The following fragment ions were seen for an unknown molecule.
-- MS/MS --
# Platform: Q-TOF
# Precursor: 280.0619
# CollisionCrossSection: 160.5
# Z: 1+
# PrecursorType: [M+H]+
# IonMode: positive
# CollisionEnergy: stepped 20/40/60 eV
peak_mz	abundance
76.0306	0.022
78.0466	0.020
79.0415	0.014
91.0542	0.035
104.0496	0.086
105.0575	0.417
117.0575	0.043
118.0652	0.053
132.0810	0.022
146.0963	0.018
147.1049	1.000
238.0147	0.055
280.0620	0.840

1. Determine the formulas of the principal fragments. 147.1049 C10H13N+; 105.0575 C7H7N+; 104.0496 C7H6N+
2. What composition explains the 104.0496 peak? C7H6N+
3. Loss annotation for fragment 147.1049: CF3O2S
4. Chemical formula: C11H12F3NO2S
5. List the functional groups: sulfone; aniline nitrogen; benzene ring; pyrrolidine; trifluoromethyl
6. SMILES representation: O=S(=O)(c1ccc(N2CCCC2)cc1)C(F)(F)F
